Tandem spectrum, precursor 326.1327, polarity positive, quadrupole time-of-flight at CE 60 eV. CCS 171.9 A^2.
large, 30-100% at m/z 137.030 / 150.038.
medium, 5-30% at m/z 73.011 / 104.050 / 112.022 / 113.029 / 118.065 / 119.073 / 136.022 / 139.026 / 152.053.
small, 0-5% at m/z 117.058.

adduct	[M+H]+
neutral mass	325.1249
precursor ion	C18H20N3OS+
fragments	152.053 C8H10NS+, 150.038 C8H8NS+, 137.030 C7H7NS+, 136.022 C7H6NS+, 112.022 C5H6NS+
formula	C18H19N3OS
rdbe	11
groups	amide, nitrile, benzene ring, thiazole
smiles	Cc1cnc(C(NC(=O)CCc2ccc(C#N)cc2)C2CC2)s1
